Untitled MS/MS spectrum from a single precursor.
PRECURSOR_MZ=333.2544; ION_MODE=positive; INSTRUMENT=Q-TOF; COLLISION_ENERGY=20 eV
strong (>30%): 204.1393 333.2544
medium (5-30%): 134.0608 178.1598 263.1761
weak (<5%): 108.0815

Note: [M+H]+ assumed; M = 333.2544 - 1.0073 = 332.2471 Da.
Entry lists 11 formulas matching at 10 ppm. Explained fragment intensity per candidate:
C13H32N8S +0.2 ppm, 9%
C20H32N2O2 +2.2 ppm, 100%
C15H33ClN6 +4.8 ppm, 91%
C13H29FN8O +6.9 ppm, 20%
C15H30F2N6 -8.7 ppm, 9%
The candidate C20H32N2O2 wins on explained fragment intensity; error +2.2 ppm, RDBE 6.
Explaining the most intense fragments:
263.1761 C15H23N2O2+, loss of C5H10
204.1393 C13H18NO+, loss of C7H15NO
178.1598 C12H20N+, loss of C8H13NO2
134.0608 C8H8NO+, loss of C12H25NO
Here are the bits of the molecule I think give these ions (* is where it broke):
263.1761 *Nc1cccc(C(=O)NC2CC(OC(C)C)C2)c1C
204.1393 *C(=O)c1cccc(NC(C)C(C)C)c1C
178.1598 *c1cccc(NC(C)C(C)C)c1C
Spectrum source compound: Cc1c(NC(C)C(C)C)cccc1C(=O)NC1CC(OC(C)C)C1, C20H32N2O2.
